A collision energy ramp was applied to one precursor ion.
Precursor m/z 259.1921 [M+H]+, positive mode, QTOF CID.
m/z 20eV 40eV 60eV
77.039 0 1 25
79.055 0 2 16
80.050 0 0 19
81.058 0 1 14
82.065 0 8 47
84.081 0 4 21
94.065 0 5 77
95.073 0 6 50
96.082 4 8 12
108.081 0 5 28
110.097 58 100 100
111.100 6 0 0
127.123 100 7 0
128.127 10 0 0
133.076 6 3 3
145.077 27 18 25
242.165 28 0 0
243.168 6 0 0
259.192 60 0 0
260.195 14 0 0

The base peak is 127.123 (C7H15N2+) when the collision energy is low and 110.097 (C7H12N+) when it is high.
formula	C15H22N4
smiles	Cn1c(CN2CCC(CN)CC2)nc2ccccc21
